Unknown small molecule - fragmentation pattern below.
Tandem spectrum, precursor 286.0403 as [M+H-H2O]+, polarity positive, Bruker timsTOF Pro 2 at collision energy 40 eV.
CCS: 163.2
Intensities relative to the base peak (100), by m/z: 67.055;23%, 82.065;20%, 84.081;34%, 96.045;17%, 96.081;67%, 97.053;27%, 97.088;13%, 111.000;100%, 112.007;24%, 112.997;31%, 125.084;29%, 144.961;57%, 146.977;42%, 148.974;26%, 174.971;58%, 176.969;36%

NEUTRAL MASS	303.0429
PRECURSOR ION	C13H14Cl2NO2+
FRAGMENTS	174.971 C7H5Cl2O+; 111.000 C6H4Cl+; 96.081 C6H10N+
FORMULA	C13H15Cl2NO3
RDBE	6
GROUPS	amide; alcohol; benzene ring; aryl chloride
SMILES	O=C(COc1ccc(Cl)cc1Cl)NCC1(CO)CC1
